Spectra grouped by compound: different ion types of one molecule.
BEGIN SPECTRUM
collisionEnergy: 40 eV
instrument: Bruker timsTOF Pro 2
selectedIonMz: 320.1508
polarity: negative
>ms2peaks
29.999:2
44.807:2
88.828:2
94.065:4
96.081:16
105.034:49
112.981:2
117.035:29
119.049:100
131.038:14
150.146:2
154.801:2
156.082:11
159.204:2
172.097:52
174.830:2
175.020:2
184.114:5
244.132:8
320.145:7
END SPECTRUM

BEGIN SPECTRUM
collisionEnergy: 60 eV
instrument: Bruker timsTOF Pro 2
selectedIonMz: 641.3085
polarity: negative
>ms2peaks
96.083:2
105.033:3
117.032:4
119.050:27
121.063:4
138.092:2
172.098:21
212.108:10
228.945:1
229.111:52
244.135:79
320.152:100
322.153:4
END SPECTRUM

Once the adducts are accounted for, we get 321.1581 from 320.1508 as [M-H]-, 321.1579 from 641.3085 as [2M-H]-.
1. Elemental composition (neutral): C17H23NO5
2. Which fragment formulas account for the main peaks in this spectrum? from the [2M-H]- precursor, 320.152 C17H22NO5-, 244.135 C15H18NO2-, 212.108 C14H14NO-, 172.098 C8H14NO3-, 119.050 C8H7O-
3. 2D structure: COCC1(C(=O)O)CCN(C(=O)C(OC)c2ccccc2)CC1
